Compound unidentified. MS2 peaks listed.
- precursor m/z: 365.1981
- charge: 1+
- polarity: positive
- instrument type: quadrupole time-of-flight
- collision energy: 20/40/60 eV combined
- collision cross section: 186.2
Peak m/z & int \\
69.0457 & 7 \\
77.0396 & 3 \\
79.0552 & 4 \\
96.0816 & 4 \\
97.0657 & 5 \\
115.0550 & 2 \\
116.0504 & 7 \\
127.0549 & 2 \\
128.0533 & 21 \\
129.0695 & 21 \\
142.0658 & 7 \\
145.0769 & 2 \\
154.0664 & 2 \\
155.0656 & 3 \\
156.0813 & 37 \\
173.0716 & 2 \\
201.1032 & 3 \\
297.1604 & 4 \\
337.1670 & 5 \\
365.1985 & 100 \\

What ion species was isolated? [M+H]+. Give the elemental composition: C21H24N4O2. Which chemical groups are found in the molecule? amide; alcohol; nitrile; benzene ring; imidazole. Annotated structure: N#Cc1cccc(C2(C(=O)NC3CC(Cn4ccnc4)CC3O)CCC2)c1.
